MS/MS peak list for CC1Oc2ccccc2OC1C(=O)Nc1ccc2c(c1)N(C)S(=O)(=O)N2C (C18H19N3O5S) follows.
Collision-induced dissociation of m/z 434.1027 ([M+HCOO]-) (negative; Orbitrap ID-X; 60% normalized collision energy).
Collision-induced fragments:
67.0182 ... 142; 93.0337 ... 738; 107.0369 ... 24; 108.0208 ... 893; 109.0286 ... 215; 121.0285 ... 999; 148.0868 ... 328; 149.0232 ... 53; 149.0595 ... 50
